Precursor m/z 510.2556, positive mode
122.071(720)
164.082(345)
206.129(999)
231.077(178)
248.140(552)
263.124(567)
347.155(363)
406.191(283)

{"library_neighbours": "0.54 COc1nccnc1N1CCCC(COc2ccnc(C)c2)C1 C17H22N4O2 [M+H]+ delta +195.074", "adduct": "[M]+", "formula": "C27H32F2N6O2", "rdbe": "14", "smiles": "CC(=O)N1CCc2c(c(N3CCCc4cc(-c5cnn(C)c5)c(C(F)F)cc43)nn2C2CCOCC2)C1", "instrument": "Orbitrap ID-X", "collision_energy": "45% (normalized)"}
